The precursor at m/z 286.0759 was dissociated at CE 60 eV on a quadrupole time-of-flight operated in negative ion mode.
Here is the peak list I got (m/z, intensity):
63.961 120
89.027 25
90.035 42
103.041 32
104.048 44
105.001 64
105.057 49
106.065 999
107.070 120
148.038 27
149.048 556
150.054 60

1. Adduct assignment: [M-H]-
2. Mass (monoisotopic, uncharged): 287.0827
3. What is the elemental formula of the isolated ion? C12H16NO5S-
4. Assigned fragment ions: 106.065 C7H8N-, 105.001 C3H5O2S-, 63.961 O2S-
5. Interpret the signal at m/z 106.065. C7H8N-
6. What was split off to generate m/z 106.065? C5H8O5S
7. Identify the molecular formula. C12H17NO5S
8. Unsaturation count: 5
9. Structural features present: carboxylic acid; methoxy; aniline nitrogen; sulfonamide; benzene ring
10. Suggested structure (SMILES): c1(C(=O)O)ccc(NS(=O)(=O)CC(C)OC)c(C)c1
